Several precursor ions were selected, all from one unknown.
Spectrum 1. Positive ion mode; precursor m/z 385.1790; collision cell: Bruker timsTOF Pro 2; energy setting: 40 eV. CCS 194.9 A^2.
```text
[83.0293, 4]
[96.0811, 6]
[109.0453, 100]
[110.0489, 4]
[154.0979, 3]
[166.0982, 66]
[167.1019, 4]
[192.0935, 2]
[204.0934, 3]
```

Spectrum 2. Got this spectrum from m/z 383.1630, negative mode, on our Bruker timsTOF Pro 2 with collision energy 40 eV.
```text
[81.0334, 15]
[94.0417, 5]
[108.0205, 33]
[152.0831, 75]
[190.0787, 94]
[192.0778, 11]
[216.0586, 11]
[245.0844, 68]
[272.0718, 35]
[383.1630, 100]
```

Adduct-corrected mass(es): 384.1717 from 385.1790 as [M+H]+; 384.1703 from 383.1630 as [M-H]-.
1. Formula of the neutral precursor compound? C19H21FN6O2
2. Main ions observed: from the [M-H]- precursor, 216.0586 C11H7FN3O-; 192.0778 C9H10N3O2-; 190.0787 C10H9FN3-; 152.0831 C7H10N3O-; 108.0205 C4H2N3O-
3. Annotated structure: C(C(=O)Nc1ccnn1Cc1ccc(F)cc1)n1nc2n(c1=O)CCCCC2
